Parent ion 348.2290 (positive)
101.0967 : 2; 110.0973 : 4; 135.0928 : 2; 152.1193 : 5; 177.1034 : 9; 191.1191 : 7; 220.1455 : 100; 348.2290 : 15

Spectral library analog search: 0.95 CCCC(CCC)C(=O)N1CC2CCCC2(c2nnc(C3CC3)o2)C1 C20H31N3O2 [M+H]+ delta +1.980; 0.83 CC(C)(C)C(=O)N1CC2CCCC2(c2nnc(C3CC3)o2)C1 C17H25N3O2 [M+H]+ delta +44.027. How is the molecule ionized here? [M+H]+. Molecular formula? C19H29N3O3. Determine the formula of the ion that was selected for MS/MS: C19H30N3O3+. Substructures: amide; alcohol; pyrrolidine. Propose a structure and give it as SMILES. CCC(CC)(CO)C(=O)N1CC2CCCC2(c2nnc(C3CC3)o2)C1. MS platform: Bruker timsTOF Pro 2. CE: 20/40/60 eV combined. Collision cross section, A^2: 186.3.
